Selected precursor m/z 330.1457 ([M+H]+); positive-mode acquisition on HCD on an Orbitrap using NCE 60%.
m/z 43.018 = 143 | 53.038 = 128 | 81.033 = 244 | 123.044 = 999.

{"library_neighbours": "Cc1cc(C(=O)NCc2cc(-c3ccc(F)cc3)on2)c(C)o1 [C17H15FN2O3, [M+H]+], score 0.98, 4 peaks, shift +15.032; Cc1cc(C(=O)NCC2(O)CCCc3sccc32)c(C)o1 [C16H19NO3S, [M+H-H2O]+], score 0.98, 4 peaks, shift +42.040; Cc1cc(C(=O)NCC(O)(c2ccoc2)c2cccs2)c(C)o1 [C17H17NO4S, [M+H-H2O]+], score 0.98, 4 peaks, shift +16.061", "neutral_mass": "329.1376", "candidate_formulas": "C10H25ClN5O3P (+0.2 ppm), C17H25ClFNS (+1.2 ppm), C20H18F3N (-2.2 ppm), C17H19N3O4 (+2.6 ppm); 21 CHNOPSFCl formulas within 5 ppm", "formula": "C17H19N3O4", "fragments": "123.044 C7H7O2+; 81.033 C5H5O+; 53.038 C4H5+", "smiles": "C(=O)(c1cc(C)oc1C)N1CCN(C(=O)c2ncccc2O)CC1", "name": "2-[4-(2,5-dimethylfuran-3-carbonyl)piperazine-1-carbonyl]pyridin-3-ol"}
